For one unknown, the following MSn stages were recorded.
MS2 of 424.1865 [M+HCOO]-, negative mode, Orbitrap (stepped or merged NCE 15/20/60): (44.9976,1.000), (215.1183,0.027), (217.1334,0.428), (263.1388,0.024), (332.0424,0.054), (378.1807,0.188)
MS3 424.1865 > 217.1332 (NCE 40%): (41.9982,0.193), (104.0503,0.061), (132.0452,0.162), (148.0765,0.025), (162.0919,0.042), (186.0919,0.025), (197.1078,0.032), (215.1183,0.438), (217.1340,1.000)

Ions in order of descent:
C23H26N3O5- -(C10H9NO4)-> C13H17N2O-
{"formula": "C22H25N3O3", "smiles": "O=C(NCc1ccccc1)C1CCN(C(=O)NC2COc3ccccc32)CC1"}
